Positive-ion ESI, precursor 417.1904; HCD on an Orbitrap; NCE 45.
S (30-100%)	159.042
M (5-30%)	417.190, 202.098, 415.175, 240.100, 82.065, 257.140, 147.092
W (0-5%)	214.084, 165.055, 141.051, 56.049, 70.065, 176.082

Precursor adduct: [M+H]+. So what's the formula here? C22H23F3N4O. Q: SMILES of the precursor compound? Cn1nc(C2CCN(Cc3cccc(C(F)(F)F)c3)CC2)n(-c2ccccc2)c1=O.
